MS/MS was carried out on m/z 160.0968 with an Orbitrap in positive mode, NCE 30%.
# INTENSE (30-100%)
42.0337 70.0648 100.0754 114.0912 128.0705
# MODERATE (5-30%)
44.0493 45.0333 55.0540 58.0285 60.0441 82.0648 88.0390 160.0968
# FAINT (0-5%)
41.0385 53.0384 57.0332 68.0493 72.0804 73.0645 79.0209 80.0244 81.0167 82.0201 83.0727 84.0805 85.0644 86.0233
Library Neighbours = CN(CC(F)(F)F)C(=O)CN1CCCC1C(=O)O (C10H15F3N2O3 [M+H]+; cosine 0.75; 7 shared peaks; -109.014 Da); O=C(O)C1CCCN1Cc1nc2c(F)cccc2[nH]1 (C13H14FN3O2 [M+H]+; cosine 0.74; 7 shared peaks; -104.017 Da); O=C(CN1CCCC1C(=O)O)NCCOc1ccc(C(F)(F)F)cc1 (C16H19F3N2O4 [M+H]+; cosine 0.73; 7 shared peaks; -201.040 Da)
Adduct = [M+H]+
Candidate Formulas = C7H13NO3 (-0.1 ppm)
Formula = C7H13NO3
Smiles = COC1(C)CN(CC(=O)O)C1
